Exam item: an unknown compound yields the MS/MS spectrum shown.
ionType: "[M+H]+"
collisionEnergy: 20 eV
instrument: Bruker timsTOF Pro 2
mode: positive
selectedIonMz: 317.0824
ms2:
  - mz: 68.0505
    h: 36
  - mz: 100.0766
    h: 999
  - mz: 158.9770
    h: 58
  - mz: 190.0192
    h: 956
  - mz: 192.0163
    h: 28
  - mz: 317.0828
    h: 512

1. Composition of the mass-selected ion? C14H19Cl2N2O2+
2. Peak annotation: 190.0192 C8H10Cl2N+, 158.9770 C7H5Cl2+, 100.0766 C5H10NO+, 68.0505 C4H6N+
3. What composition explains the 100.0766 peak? C5H10NO+
4. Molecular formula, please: C14H18Cl2N2O2
5. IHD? 6
6. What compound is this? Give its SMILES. COC1CNC(C(=O)N(C)Cc2cccc(Cl)c2Cl)C1
